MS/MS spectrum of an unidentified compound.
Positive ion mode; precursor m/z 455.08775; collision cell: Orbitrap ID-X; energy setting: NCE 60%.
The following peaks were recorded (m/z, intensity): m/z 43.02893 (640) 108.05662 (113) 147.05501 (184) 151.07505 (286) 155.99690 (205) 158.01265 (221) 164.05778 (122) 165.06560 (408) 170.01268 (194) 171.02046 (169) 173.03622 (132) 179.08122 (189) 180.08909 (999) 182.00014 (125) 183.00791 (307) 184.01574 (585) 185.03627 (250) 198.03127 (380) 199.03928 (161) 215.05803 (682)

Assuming [M+H]+, what neutral mass results? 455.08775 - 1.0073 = 454.0805 Da.
Formula: C19H20Cl2N4O5, -1.3 ppm, RDBE 11 (one of 197 candidates at 5 ppm).
Peak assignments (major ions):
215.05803 C9H12ClN2O2+, loss of C10H9ClN2O3
198.03127 C9H9ClNO2+, loss of C10H12ClN3O3
184.01574 C8H7ClNO2+, loss of C11H14ClN3O3
165.06560 C8H9N2O2+, loss of C11H12Cl2N2O3
43.02893 CH3N2+, loss of C18H18Cl2N2O5
Final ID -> COc1cc(C=NNC(=O)NN=Cc2cc(Cl)c(OC)c(OC)c2)cc(Cl)c1OC | C19H20Cl2N4O5
